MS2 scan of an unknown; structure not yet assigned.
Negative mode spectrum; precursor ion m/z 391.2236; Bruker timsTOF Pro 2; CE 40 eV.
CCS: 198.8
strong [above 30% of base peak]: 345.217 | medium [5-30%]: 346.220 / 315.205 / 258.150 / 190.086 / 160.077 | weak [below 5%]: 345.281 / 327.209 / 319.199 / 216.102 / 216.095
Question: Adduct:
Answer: [M+HCOO]-
Question: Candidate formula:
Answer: C20H30N2O3
Question: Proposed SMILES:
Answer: C1OCCC1c1cccc(C(=O)NCC(C(C)C)N2CCOCC2)c1
